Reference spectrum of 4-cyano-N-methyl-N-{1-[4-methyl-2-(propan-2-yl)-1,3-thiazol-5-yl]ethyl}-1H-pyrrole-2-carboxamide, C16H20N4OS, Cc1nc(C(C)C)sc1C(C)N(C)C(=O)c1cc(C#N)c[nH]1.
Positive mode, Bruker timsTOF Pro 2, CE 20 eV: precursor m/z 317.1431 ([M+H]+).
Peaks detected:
142.069;20.9[C7H12NS+]  199.127;100.0[C10H19N2S+]  317.143;53.1[C16H21N4OS+]
CCS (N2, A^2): 184.5
